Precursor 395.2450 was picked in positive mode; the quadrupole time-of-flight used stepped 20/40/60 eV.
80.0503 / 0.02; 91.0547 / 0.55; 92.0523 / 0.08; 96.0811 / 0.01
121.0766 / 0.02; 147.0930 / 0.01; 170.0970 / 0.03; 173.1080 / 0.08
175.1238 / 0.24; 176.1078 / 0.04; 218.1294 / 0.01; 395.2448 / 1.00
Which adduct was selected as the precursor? [M+H]+. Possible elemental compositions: C20H39FO2S2 (+0.4 ppm), C23H30N4O2 (+2.1 ppm), C18H36FN2O4P (-4.9 ppm), C15H29F3N8O (-9.9 ppm); 46 CHNOPSFCl formulas within 10 ppm. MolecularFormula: C23H30N4O2. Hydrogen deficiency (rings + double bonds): 11. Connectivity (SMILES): O=C(NC1CCN(Cc2ccncc2)CC1)C1CN(Cc2ccccc2)CCO1. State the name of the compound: 4-benzyl-N-{1-[(pyridin-4-yl)methyl]piperidin-4-yl}morpholine-2-carboxamide.
